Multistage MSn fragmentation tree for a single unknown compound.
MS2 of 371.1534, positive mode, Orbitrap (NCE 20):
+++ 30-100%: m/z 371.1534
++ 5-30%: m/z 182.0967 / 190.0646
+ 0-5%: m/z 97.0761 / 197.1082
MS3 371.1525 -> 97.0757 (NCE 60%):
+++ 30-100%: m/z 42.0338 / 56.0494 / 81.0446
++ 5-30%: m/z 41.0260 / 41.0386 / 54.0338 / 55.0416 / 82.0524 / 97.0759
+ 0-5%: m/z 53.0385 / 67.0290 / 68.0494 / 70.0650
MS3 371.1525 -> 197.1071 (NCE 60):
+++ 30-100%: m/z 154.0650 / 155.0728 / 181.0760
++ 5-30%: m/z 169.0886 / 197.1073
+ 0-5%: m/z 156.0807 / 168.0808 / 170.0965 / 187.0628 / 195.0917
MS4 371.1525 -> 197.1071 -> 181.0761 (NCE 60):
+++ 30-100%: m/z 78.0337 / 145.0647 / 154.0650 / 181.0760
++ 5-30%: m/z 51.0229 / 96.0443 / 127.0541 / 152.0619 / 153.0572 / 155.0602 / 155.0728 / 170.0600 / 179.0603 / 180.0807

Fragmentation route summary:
C19H23N4O2S+ -(C14H14N2O2S)-> C5H9N2+
C19H23N4O2S+ -(C6H10N2O2S)-> C13H13N2+ -(CH4)-> C12H9N2+
Q: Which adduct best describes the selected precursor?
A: [M+H]+
Q: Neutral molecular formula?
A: C19H22N4O2S
Q: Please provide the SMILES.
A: O=S(=O)(c1c(C)cnn1C)N(C)C(C)c1cccc(-c2ccncc2)c1
